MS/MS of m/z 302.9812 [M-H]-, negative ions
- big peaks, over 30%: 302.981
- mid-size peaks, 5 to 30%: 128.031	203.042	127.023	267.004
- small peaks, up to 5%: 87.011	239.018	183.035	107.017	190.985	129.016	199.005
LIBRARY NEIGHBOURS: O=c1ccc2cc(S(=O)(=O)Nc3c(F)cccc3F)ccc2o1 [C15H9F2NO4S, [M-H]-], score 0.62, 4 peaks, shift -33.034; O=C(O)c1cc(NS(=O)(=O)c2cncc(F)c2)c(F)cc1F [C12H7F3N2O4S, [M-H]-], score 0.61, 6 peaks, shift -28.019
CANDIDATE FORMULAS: C11H7ClF2N2O2S (0.0 ppm), C9HClF4N6 (-0.8 ppm), C19H3ClF2 (-2.2 ppm), C7H14ClN2O3PS2 (+4.2 ppm); 33 CHNOPSFCl formulas within 5 ppm
FORMULA: C11H7ClF2N2O2S
FRAGMENTS: 267.004 C11H5F2N2O2S-, 128.031 C6H4F2N-, 127.023 C6H3F2N-, 87.011 C6HN-
GROUPS: aniline nitrogen; sulfonamide; benzene ring; pyridine; aryl fluoride; aryl chloride
SMILES: O=S(=O)(Nc1ccc(F)c(F)c1)c1cccnc1Cl
INSTRUMENT: Orbitrap ID-X
COLLISION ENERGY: merged NCE 20/45/60
